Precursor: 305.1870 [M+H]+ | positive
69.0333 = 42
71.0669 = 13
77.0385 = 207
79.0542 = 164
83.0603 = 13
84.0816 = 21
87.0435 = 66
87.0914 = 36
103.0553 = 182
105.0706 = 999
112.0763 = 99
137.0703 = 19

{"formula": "C17H24N2O3", "groups": "carboxylic acid; amide; tertiary amine; benzene ring; piperazine", "smiles": "Cc1ccccc1CC(=O)N1CCN(CCCC(=O)O)CC1", "instrument": "Bruker timsTOF Pro 2", "collision_energy": "60 eV", "ccs": "172.1"}
